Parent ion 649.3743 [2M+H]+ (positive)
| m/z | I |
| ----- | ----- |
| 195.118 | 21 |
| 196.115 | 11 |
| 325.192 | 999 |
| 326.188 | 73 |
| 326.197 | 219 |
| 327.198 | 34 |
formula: C20H24N2O2
fragments: 325.192 C20H25N2O2+
smiles: Cc1cccc(C(NC(=O)N2CCC2CO)c2cccc(C)c2)c1
instrument: Bruker timsTOF Pro 2
collision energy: 20 eV
ccs: 262.8
